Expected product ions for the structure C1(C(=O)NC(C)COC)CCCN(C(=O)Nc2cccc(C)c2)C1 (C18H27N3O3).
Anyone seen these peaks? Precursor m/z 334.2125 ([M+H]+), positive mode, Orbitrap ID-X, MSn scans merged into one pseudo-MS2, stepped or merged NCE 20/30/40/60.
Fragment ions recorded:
# strong (30-100%)
195.1127 [C10H15N2O2+]
# medium (5-30%)
58.0650 [C3H8N+]; 67.0541 [C5H7+]; 84.0805 [C5H10N+]; 94.0650 [C6H8N+]; 102.0548 [C4H8NO2+]; 137.0708 [C7H9N2O+]; 227.1391 [C11H19N2O3+]
# weak (0-5%)
42.0338 [C2H4N+]; 53.0385 [C4H5+]; 56.0130 [C2H2NO+]; 65.0385 [C5H5+]; 70.0650 [C4H8N+]; 95.0490 [C6H7O+]; 112.0755 [C6H10NO+]
